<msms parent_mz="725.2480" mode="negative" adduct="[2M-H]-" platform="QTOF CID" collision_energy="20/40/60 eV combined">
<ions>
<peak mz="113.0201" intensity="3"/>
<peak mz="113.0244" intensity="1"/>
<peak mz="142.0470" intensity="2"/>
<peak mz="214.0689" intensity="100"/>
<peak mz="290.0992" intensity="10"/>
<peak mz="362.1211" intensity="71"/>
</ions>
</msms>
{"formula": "C19H19F2NO4", "fragments": "362.1211 C19H18F2NO4-, 214.0689 C10H10F2NO2-", "smiles": "COc1ccc(CC(=O)N(CCC(=O)O)Cc2ccc(F)c(F)c2)cc1"}
